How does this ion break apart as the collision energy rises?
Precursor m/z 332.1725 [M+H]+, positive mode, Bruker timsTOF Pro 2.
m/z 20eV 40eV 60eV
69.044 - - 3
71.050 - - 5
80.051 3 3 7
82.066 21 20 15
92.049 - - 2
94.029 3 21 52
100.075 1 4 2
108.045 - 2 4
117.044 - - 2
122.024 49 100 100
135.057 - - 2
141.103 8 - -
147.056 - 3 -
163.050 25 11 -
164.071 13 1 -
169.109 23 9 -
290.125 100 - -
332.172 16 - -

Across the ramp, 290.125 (C13H16N5O3+) is the base peak at the low end and 122.024 (C6H4NO2+) at the high end.
1. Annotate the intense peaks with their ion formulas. 290.125 C13H16N5O3+; 169.109 C7H13N4O+; 164.071 C9H10NO2+; 163.050 C8H7N2O2+; 122.024 C6H4NO2+; 94.029 C5H4NO+; 82.066 C5H8N+
2. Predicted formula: C16H21N5O3
3. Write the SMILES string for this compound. CC(C)Oc1ncccc1C(=O)N1CCC(O)(Cn2ccnn2)C1
4. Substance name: 1-[2-(propan-2-yloxy)pyridine-3-carbonyl]-3-[(1H-1,2,3-triazol-1-yl)methyl]pyrrolidin-3-ol
